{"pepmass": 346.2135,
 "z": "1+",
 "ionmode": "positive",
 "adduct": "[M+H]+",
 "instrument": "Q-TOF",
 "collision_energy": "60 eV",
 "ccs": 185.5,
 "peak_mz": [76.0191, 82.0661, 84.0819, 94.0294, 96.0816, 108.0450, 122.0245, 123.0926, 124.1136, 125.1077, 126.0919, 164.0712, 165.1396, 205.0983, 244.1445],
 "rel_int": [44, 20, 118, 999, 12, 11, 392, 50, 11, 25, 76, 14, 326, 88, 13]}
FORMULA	C19H27N3O3
SMILES	CC(=O)N(CC1CCCN1C(=O)c1cncc(OC(C)C)c1)C1CC1
